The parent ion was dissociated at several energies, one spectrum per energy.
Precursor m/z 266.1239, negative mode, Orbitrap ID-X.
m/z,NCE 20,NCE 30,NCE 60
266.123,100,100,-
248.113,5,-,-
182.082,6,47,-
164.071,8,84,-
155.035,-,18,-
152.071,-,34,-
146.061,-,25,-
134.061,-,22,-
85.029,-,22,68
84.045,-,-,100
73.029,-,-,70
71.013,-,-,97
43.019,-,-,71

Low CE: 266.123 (C10H20NO7-) most intense. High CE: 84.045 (C4H6NO-) most intense.
{"adduct": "[M-H]-", "formula": "C10H21NO7", "name": "voglibose", "smiles": "OCC(CO)NC1CC(O)(CO)C(O)C(O)C1O"}
